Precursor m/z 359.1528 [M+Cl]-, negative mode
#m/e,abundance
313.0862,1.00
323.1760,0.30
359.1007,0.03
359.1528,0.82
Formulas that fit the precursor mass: C20H24N2O2 (-1.2 ppm), C15H25ClN6 (+1.5 ppm), C12H26ClFN6O (-2.1 ppm); 13 CHNOPSFCl formulas within 5 ppm
Best-fit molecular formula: C20H24N2O2
Precursor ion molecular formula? C20H24ClN2O2-
Notes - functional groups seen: amide, benzene ring
Candidate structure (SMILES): Cc1cccc(NC(=O)CCCCC(=O)Nc2cccc(C)c2)c1
MS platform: Orbitrap ID-X
Collision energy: NCE 15%
